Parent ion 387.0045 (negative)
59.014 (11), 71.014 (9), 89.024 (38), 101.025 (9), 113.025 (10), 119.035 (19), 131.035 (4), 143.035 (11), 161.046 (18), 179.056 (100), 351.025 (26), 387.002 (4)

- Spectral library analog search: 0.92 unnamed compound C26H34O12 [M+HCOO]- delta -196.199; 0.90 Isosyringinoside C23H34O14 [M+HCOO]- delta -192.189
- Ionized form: [M+Cl]-
- Mass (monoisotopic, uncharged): 352.0350
- Anyone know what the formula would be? C16H13ClO7
- Which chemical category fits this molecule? Phenylpropanoids and polyketides > Isocoumarins and derivatives
- Biosynthetic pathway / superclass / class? Shikimates and Phenylpropanoids / Coumarins / Isocoumarins
- Report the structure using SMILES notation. COC1=C(Cl)C(C)(O)c2c(oc(=O)c3c(O)cc(OC)cc23)C1=O
- Structure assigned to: (1R)-2-chloro-1,7-dihydroxy-3,9-dimethoxy-1-methylbenzo[c]chromene-4,6-dione
- List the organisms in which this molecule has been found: Rhizopycnis vagum
- MS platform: Orbitrap ID-X
- Which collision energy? 15% (normalized)
